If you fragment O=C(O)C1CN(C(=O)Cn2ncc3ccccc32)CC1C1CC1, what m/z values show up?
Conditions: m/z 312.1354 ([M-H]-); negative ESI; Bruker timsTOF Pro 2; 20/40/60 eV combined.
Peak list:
102.0336 8 [C7H4N-]; 116.0367 9 [C4H6NO3-]; 131.0611 34 [C8H7N2-]; 154.0871 63 [C8H12NO2-]; 180.0786 4; 268.1466 74 [C16H18N3O-]; 312.1327 100
